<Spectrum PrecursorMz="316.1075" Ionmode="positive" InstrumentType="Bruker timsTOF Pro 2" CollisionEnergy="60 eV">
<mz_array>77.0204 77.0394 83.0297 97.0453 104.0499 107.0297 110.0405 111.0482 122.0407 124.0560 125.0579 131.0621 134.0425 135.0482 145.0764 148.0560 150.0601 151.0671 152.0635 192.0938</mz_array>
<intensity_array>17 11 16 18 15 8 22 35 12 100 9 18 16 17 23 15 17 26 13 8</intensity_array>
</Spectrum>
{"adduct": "[M+H]+", "formula": "C14H13F4N3O", "smiles": "Cc1cc(NC(=O)CCC(F)(F)F)n(-c2ccccc2F)n1"}
